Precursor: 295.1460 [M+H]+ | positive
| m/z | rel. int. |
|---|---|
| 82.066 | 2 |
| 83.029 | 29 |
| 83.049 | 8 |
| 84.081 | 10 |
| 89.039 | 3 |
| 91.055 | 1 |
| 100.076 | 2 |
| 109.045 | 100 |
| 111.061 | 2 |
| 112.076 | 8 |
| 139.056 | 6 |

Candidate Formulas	C17H23ClO2 (+0.2 ppm), C15H19FN2O3 (+2.6 ppm), C11H18N8S (+4.1 ppm); 26 CHNOPSFCl formulas within 10 ppm
Formula	C15H19FN2O3
Smiles	COc1ccc(F)cc1CC(=O)N1CC(C)C(C(N)=O)C1
Instrument	Bruker timsTOF Pro 2
Collision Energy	60 eV
Ccs	166.1
